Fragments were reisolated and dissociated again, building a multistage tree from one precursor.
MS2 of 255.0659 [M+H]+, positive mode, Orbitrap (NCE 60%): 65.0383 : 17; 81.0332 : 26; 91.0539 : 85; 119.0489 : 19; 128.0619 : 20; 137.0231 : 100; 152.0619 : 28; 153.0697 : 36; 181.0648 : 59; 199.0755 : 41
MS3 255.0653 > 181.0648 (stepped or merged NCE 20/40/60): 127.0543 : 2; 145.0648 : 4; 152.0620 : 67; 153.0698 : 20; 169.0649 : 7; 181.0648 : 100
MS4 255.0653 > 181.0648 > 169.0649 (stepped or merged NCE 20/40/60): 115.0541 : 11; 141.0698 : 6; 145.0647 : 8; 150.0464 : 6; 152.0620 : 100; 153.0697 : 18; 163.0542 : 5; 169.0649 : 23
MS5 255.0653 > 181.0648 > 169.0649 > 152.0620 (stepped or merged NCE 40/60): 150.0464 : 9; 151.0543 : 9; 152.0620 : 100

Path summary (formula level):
C15H11O4+ -(C2H2O3)-> C13H9O+ -(C)-> C12H9O+ -(HO)-> C12H8+
{"formula": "C15H10O4", "np_class": "Shikimates and Phenylpropanoids / Flavonoids / Aurones", "smiles": "O=C1C(=Cc2ccc(O)cc2)Oc2cc(O)ccc21", "name": "Hispidol"}
